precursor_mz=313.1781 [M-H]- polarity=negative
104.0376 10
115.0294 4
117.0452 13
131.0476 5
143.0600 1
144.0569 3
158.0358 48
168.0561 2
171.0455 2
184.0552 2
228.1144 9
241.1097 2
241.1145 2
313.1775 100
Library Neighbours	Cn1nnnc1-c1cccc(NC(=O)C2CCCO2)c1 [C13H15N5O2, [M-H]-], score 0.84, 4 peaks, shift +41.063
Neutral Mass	314.1855
Formula	C16H22N6O
Precursor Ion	C16H21N6O-
Smiles	CC(C)n1nnnc1-c1cccc(NC(=O)C2CCCNC2)c1
Name	N-{3-[1-(propan-2-yl)-1H-1,2,3,4-tetrazol-5-yl]phenyl}piperidine-3-carboxamide
Instrument	Bruker timsTOF Pro 2
Collision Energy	20/40/60 eV combined
Ccs	200.1
